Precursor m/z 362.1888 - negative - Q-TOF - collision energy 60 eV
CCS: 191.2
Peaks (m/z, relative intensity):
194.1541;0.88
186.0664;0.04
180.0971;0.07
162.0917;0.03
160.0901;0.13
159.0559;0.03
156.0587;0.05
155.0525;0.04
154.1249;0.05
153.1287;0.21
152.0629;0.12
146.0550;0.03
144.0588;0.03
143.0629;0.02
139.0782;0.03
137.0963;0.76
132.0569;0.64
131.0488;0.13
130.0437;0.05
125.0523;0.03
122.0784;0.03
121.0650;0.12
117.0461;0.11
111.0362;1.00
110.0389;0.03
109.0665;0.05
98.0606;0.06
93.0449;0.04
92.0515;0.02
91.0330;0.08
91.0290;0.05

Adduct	[M-H]-
Formula	C19H26FN3O3
Fragments	194.1541 C12H20NO-; 137.0963 C9H13O-; 111.0362 C5H4FN2-
Smiles	O=C(O)CC1(CC(=O)NC2CCN(c3ncccc3F)C2)CCCCC1
